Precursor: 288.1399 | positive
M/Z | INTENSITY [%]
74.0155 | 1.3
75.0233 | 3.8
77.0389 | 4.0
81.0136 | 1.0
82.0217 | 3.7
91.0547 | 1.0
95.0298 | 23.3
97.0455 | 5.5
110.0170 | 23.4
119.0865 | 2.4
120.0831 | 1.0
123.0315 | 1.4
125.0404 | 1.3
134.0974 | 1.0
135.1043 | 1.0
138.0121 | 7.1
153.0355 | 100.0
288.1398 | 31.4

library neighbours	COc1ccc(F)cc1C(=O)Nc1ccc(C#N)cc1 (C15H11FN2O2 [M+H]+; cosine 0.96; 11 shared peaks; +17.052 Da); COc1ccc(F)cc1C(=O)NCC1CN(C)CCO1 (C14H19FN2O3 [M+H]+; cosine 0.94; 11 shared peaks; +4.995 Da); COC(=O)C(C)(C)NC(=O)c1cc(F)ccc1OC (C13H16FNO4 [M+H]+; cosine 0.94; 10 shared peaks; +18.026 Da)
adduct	[M+H]+
formula	C17H18FNO2
precursor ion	C17H19FNO2+
fragments	153.0355 C8H6FO2+; 138.0121 C7H3FO2+; 110.0170 C6H3FO+; 97.0455 C6H6F+; 95.0298 C6H4F+
smiles	COc1ccc(F)cc1C(=O)Nc1c(C)cc(C)cc1C
instrument	Bruker timsTOF Pro 2
collision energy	stepped 20/40/60 eV
ccs	165.7
